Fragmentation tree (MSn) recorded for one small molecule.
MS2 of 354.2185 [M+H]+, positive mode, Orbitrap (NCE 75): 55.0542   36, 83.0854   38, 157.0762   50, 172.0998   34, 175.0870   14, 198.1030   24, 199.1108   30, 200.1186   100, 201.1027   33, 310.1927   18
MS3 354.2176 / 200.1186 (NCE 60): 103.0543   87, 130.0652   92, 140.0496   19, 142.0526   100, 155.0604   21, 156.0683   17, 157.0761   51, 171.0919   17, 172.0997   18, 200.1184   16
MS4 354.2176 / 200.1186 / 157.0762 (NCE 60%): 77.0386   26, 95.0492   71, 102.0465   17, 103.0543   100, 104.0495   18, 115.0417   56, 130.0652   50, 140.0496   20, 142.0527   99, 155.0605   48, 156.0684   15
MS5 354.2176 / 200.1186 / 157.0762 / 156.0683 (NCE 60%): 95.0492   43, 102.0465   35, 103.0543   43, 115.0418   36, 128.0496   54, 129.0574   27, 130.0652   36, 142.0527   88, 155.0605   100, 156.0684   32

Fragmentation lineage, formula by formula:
C21H28N3O2+, minus C9H14O2 gives C12H14N3+, minus C2H5N gives C10H9N2+, minus H gives C10H8N2+
FORMULA: C21H27N3O2
CLASS: Aminoquinolines and derivatives
SMILES: c1c(N2CCOCC2)nc2ccc(NC(=O)C3CCCCC3)cc2c1C
